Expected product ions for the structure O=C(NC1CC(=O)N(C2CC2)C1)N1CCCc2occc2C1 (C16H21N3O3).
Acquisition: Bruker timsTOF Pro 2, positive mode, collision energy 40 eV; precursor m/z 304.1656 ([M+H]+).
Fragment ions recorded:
124.0761 100 C7H10NO+
96.0813 80 C6H10N+
138.0921 25 C8H12NO+
136.0757 17 C8H10NO+
110.0969 14 C7H12N+
121.0653 13 C8H9O+
164.0712 7 C9H10NO2+
CCS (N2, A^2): 171.2
